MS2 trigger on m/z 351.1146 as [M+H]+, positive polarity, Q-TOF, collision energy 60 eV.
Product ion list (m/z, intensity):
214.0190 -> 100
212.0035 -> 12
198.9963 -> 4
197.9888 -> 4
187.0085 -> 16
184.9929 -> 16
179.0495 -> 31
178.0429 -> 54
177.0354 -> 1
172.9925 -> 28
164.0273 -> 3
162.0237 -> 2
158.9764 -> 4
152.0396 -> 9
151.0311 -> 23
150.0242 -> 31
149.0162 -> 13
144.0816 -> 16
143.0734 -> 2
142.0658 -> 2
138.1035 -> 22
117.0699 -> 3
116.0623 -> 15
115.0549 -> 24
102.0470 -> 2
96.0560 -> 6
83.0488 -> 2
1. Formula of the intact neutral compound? C17H20Cl2N4
2. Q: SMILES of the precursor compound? Clc1cc(Cl)c2c(c1)CCN(Cc1nnc3n1CCCCC3)C2
3. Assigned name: 6,8-dichloro-2-({5H,6H,7H,8H,9H-[1,2,4]triazolo[4,3-a]azepin-3-yl}methyl)-1,2,3,4-tetrahydroisoquinoline
